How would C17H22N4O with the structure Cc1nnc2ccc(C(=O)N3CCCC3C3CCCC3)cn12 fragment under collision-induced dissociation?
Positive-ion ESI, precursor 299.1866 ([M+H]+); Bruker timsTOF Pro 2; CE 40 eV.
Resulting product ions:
m/z 70.0654[20] C4H8N+,93.0449[47],107.0607[31],110.0715[104],120.0323[36],121.0400[48],132.0556[48] C7H6N3+,133.0638[161] C9H9O+,134.0714[311] C7H8N3+,138.1282[141] C9H16N+,147.0790[59] C10H11O+,160.0505[29] C8H6N3O+,162.0666[999] C8H8N3O+,177.0786[35] C8H9N4O+,189.0775[55] C9H9N4O+,299.1868[463] C17H23N4O+.
Ion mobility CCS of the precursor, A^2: 177.9
